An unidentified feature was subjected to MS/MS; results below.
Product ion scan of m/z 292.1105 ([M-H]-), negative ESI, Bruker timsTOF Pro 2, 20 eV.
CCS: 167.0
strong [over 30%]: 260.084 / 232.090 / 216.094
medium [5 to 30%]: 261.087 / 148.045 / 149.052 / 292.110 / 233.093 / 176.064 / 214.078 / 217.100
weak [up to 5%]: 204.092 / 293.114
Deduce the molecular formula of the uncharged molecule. C14H16FN3O3
How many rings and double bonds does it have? 8
Which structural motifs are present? ester, alcohol, methoxy, tertiary amine, benzene ring, pyrrolidine, imidazole
Translate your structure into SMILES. COC(=O)C1CC(O)CN1Cc1nc2c(F)cccc2[nH]1
